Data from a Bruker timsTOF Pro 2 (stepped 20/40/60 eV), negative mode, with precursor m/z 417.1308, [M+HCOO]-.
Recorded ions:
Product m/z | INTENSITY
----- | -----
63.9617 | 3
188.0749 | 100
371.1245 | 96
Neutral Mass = 372.1319
Candidate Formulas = C17H22F2N2O3S (+1.8 ppm), C21H25O2PS (+3.5 ppm), C17H25FN2O2S2 (-4.2 ppm), C14H20F4N2O5 (+4.7 ppm), C16H24N2O6S (-7.8 ppm); 112 CHNOPSFCl formulas within 10 ppm
Formula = C17H22F2N2O3S
Precursor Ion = C18H23F2N2O5S-
Fragments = 371.1245 C17H21F2N2O3S-, 188.0749 C8H14NO2S-
Groups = sulfone; urea; benzene ring; aryl fluoride
Smiles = CC(NC(=O)N1CCC2(CCC2)S(=O)(=O)CC1)c1cccc(F)c1F
